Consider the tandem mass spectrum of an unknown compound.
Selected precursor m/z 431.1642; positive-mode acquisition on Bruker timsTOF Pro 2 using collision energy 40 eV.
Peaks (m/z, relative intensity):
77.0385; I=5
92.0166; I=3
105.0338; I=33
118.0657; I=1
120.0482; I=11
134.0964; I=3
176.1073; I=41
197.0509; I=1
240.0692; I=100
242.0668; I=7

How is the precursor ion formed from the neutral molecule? [M+H]+. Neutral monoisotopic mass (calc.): 430.1562. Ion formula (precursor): C22H27N2O5S+. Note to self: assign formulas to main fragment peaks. 240.0692 C11H14NO3S+, 176.1073 C11H14NO+, 120.0482 C4H10NOS+, 105.0338 C7H5O+, 92.0166 C2H6NOS+, 77.0385 C6H5+. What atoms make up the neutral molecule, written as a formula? C22H26N2O5S. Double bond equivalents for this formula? 11. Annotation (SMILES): CCN(CC)S(=O)(=O)c1ccc(C(=O)OCC(=O)N2CCCc3ccccc32)cc1. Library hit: 2-oxo-2-(1,2,3,4-tetrahydroquinolin-1-yl)ethyl 4-(diethylsulfamoyl)benzoate.
